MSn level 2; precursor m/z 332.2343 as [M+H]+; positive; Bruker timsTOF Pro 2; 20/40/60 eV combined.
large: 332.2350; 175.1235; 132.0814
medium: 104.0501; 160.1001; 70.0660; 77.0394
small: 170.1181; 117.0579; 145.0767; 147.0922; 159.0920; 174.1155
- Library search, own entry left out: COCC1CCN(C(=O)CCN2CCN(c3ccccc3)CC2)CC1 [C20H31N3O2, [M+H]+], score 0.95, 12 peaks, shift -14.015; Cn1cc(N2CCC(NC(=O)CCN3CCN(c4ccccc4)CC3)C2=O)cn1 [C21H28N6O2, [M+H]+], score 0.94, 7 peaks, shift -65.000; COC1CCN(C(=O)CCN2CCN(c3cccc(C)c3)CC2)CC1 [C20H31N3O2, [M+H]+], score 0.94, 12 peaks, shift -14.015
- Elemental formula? C19H29N3O2
- What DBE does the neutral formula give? 7
- Structure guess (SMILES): C1CC(NC(=O)CCc2ccncc2)CCN1C1CCCCC1O
